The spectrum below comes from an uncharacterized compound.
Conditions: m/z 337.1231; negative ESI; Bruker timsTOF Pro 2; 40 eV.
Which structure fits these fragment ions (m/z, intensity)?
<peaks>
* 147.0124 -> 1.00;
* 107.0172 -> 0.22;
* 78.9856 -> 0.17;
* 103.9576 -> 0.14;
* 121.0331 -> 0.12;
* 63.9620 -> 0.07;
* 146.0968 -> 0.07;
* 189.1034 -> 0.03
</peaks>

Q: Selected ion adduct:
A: [M-H]-
Q: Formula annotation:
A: C16H22N2O4S
Q: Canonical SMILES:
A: CC(C)S(=O)(=O)CC(=O)N1CCNC(=O)CC1c1ccccc1
